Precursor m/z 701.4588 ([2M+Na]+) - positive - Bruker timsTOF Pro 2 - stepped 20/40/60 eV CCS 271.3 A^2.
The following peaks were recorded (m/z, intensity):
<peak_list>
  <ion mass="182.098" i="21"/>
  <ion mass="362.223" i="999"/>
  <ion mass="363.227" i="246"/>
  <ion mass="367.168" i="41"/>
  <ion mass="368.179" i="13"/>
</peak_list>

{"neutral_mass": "339.2344", "formula": "C18H33N3OS", "fragments": "362.223 C18H33N3NaOS+", "name": "3-[3-(ethylsulfanyl)cyclopentyl]-3-methyl-1-[1-(2-methylprop-2-en-1-yl)piperidin-4-yl]urea", "smiles": "C=C(C)CN1CCC(NC(=O)N(C)C2CCC(SCC)C2)CC1"}
